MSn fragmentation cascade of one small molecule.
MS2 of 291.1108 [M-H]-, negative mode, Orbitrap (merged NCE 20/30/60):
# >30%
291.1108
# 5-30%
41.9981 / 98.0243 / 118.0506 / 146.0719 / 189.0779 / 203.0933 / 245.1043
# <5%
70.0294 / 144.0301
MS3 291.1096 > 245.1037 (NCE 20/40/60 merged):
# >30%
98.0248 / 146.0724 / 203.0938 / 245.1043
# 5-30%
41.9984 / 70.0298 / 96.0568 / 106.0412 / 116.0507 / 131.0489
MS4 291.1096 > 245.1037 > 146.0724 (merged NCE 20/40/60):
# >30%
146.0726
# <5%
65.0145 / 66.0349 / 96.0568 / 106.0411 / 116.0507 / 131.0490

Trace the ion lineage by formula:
C13H15N4O4- -(CH2O2)-> C12H13N4O2- -(C4H5NO2)-> C8H8N3-
Provide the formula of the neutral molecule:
C13H16N4O4
What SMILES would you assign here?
Cc1cc2ncc(C(=O)NCC(C)(O)C(=O)O)c(C)n2n1
